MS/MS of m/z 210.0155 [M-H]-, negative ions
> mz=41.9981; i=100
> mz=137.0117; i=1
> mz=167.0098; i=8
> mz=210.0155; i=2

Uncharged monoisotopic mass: 211.0229. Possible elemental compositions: C7H5N3O5 (-0.7 ppm), C6H11FNO2PS (-2.1 ppm), C10H10ClNS (+2.5 ppm), C13H3F2N (-2.7 ppm), C8H9N3S2 (-4.8 ppm); 7 CHNOPSFCl formulas within 5 ppm. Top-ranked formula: C7H5N3O5. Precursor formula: C7H4N3O5-. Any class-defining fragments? 41.9981 = cyanate. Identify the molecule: 3,5-Dinitrobenzamide. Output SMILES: O=[N+]([O-])c1cc(C(N)=O)cc([N+](=O)[O-])c1. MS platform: Orbitrap ID-X. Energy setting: NCE 20%.
